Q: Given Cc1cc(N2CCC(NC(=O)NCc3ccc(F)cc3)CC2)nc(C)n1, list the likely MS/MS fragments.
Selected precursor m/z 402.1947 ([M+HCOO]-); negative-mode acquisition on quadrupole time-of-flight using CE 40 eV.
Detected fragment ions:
S over 30%	122.0398; 122.0717; 175.0983; 205.1469; 231.1240
M 5 to 30%	95.0308; 134.0719; 150.0358; 203.1009; 221.1081; 356.1851
W up to 5%	221.1266; 233.1054
Ion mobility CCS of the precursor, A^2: 208.6
